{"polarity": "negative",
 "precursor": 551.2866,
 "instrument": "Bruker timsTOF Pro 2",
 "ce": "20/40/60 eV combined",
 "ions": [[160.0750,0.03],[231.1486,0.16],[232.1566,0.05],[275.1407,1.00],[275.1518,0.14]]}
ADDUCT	[2M-H]-
NEUTRAL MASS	276.1474
PRECURSOR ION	C30H39N4O6-
FRAGMENTS	275.1407 C15H19N2O3-; 231.1486 C14H19N2O-; 160.0750 C10H10NO-
FORMULA	C15H20N2O3
RDBE	7
GROUPS	carboxylic acid; amide; pyridine; piperidine
SMILES	C(CC1CCCCN1C(=O)c1cccc(C)n1)C(=O)O
